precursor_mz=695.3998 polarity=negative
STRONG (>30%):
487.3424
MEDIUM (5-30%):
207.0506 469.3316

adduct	[M+HCOO]-
formula	C36H58O10
class	Prenol lipids / Terpene glycosides
np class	Terpenoids; Triterpenoids
smiles	CC1CCC2(C(=O)OC3OC(CO)C(O)C(O)C3O)CCC3(C)C(=CCC4C5(C)CC(O)C(O)C(C)(C)C5CCC43C)C2C1(C)O
name	Rosamultin
instrument	Orbitrap ID-X
collision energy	merged NCE 20/30/60
